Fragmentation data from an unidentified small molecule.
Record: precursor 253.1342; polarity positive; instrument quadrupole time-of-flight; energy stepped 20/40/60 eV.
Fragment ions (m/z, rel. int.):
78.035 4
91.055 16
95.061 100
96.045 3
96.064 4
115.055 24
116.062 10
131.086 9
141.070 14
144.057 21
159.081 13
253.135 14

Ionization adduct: [M+H]+
How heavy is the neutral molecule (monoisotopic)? 252.1263
What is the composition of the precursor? C16H17N2O+
Which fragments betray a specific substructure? 91.055 = benzyl/tropylium
State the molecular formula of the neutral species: C16H16N2O
Ring/double-bond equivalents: 10
Groups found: amide; benzene ring; pyridine
Assigned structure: CC1C(C(=O)Nc2ccncc2)C1c1ccccc1
